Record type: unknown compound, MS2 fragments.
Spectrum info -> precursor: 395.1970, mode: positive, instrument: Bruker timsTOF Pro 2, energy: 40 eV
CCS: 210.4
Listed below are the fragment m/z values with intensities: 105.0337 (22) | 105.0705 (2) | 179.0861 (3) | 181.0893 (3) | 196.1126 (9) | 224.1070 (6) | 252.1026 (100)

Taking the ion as [M+H]+, the neutral mass is 395.1970 - 1.0073 = 394.1897 Da.
Against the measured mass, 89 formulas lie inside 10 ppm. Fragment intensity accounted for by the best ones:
C14H28FN6O4P +0.9 ppm, 92%
C23H26N2O4 +1.2 ppm, 100%
C13H24F2N8O4 +2.2 ppm, 100%
Rather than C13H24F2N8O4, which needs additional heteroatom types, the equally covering C23H26N2O4 is selected (+1.2 ppm, RDBE 12).
Top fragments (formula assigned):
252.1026 C16H14NO2+, loss of C7H13NO2
224.1070 C15H14NO+, loss of C8H13NO3
196.1126 C14H14N+, loss of C9H13NO4
181.0893 C13H11N+, loss of C10H16NO4
105.0337 C7H5O+, loss of C16H22N2O3; benzoyl
Structural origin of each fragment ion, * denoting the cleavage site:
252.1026 *C(=O)c1ccc(C(=O)NCc2cccc(C)c2)cc1
224.1070 *c1ccc(C(=O)NCc2cccc(C)c2)cc1
Best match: COC(=O)C1CCCN(C(=O)c2ccc(C(=O)NCc3cccc(C)c3)cc2)C1 [C23H26N2O4]
